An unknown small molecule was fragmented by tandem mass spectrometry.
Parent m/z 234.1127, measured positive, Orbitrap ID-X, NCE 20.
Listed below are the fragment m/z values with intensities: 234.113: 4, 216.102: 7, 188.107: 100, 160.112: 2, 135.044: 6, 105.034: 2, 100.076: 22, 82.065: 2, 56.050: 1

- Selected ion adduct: [M+H]+
- Mass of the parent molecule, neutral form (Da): 233.1052
- Parent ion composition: C13H16NO3+
- Which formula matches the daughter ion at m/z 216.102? C13H14NO2+
- What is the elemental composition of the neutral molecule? C13H15NO3
- What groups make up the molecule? carboxylic acid, lactam, benzene ring
- What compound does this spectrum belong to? 2-(2-oxopiperidin-1-yl)-2-phenylacetic acid
- Proposed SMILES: O=C(O)C(c1ccccc1)N1CCCCC1=O
